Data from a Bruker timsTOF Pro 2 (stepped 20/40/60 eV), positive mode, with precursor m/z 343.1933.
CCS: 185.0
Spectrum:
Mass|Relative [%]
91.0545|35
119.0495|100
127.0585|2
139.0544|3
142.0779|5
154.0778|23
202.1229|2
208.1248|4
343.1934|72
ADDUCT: [M+H]+
FORMULA: C19H23FN4O
SMILES: c1(F)c(CC)ncnc1N1CCC(NC(=O)c2ccccc2C)CC1
